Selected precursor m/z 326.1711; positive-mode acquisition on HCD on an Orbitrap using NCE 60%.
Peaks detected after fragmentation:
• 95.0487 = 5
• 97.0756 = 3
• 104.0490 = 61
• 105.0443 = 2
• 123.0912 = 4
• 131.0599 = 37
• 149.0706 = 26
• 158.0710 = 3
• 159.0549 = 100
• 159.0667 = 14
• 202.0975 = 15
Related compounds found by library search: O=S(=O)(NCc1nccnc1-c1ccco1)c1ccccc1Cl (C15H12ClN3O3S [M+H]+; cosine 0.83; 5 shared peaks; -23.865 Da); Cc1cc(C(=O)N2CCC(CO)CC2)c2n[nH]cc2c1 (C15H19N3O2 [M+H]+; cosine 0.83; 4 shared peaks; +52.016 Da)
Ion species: [M+H]+
What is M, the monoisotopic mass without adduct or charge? 325.1651
What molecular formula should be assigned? C16H19N7O
What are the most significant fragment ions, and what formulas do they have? 159.0667 C8H7N4+; 149.0706 C8H9N2O+; 104.0490 C7H6N+
Translate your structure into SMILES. N(CCn1nc(C)cc1C)C(=O)c1ccc(C)c(-n2cnnn2)c1
Annotated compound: EiM08-40251
